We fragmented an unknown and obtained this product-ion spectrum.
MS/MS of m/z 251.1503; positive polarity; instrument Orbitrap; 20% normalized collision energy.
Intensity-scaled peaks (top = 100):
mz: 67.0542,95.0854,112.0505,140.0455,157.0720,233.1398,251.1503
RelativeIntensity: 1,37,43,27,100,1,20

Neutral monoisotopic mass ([M+H-H2O]+): 251.1503 + 17.0033 = 268.1536 Da
Tolerance 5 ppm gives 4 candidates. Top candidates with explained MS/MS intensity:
C12H20N4O3 +0.2 ppm, 100%
C7H21ClN8O +3.4 ppm, 18%
C9H21FN4O4 -4.1 ppm, 19%
The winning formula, C12H20N4O3, shows a +0.2 ppm deviation and RDBE 5.
Peak-by-peak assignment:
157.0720 C5H9N4O2+, loss of C7H10
140.0455 C5H6N3O2+, loss of C7H13N
112.0505 C4H6N3O+, loss of C8H13NO
95.0854 C7H11+, loss of C5H8N4O2
Each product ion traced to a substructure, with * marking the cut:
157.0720 *NC(=O)Cn1ncn(C)c1=O
140.0455 *C(=O)Cn1ncn(C)c1=O
112.0505 *Cn1ncn(C)c1=O
95.0854 *CC1(*)CCCCC1
Best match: C(C(=O)NCC1(O)CCCCC1)n1ncn(C)c1=O [C12H20N4O3]
